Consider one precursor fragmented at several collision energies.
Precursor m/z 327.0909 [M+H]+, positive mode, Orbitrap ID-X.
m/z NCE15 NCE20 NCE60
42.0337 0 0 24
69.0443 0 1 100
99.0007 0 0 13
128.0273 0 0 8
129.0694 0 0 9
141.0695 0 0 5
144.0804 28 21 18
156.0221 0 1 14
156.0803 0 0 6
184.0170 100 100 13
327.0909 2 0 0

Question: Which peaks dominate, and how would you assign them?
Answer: 184.0170 C6H6N3O2S+, 156.0221 C5H6N3OS+, 144.0804 C10H10N+, 42.0337 C2H4N+
Question: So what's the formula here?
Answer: C16H14N4O2S
Question: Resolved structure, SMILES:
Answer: Cc1n[nH]c(SCC(=O)Nc2ccc3ccccc3c2)nc1=O
